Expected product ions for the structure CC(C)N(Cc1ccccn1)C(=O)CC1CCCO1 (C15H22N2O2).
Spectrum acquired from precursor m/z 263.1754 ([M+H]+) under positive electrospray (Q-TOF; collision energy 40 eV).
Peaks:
(71.049 25)  (80.050 7)  (92.050 91)
(109.076 100)  (151.124 38)
